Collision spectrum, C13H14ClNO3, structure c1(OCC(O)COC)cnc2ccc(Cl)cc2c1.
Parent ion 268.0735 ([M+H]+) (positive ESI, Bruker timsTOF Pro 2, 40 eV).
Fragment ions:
Dominant, over 30%: [180.0217]
Intermediate, 5 to 30%: [117.0578	145.0532	144.0453]
Minor, up to 5%: [116.0497]
